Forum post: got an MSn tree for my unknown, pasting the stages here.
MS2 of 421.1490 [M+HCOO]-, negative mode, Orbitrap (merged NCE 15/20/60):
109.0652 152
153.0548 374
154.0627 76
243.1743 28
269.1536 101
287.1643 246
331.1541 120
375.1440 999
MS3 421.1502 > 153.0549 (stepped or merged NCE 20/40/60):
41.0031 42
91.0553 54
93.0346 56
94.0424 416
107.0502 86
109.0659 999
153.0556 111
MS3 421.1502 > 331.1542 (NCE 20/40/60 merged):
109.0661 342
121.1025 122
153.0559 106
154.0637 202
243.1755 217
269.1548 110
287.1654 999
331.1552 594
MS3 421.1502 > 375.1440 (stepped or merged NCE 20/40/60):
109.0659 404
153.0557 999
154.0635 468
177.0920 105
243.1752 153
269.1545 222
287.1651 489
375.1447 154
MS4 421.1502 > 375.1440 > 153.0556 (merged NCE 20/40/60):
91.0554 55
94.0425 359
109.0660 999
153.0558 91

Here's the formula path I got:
C21H25O9- -(C13H16O6)-> C8H9O3-
C21H25O9- -(C2H2O4)-> C19H23O5-
C21H25O9- -(CH2O2)-> C20H23O7- -(C12H14O4)-> C8H9O3-
formula: C20H24O7
class: Lipids and lipid-like molecules / Prenol lipids
name: Demethoxydeacetoxypseudolaric acid b
smiles: C1CC2(O)C3CCC2(CC=C1C(=O)O)C(=O)OC3(C)C=CC=C(C)C(=O)O
